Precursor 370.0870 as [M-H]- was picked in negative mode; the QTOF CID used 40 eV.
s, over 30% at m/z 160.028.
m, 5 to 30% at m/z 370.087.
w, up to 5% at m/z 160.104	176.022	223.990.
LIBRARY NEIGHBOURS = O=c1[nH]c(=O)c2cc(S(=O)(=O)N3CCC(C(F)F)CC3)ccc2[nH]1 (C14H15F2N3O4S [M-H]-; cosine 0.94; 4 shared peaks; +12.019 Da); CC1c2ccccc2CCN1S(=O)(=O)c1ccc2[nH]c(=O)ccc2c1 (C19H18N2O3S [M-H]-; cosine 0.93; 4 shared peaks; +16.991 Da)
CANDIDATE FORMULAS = C18H17N3O4S (+0.8 ppm), C13H20F3N3O2S2 (-1.7 ppm), C15H18FN3O5S (-2.3 ppm), C14H18F4NO4P (+8.9 ppm), C13H15ClFN7O3 (+9.1 ppm); 122 CHNOPSFCl formulas within 10 ppm
FORMULA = C18H17N3O4S
SMILES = [nH]1c(=O)[nH]c(=O)c2cc(S(=O)(=O)N(C)C3Cc4ccccc4C3)ccc12
